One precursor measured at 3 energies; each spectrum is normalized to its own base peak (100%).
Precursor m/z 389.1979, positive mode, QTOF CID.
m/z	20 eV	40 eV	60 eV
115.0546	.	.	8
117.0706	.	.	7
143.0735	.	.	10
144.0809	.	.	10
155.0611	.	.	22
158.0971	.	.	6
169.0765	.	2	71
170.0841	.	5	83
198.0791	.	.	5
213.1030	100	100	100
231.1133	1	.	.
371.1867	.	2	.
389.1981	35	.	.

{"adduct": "[M+H]+", "fragments": "213.1030 C13H13N2O+, 170.0841 C11H10N2+, 169.0765 C11H9N2+, 155.0611 C10H7N2+, 144.0809 C10H10N+", "formula": "C23H24N4O2", "smiles": "Cc1cc(C)cc(-n2nc(C(=O)Nc3ccc4c(c3)C(=O)N(C)CC4)cc2C)c1"}
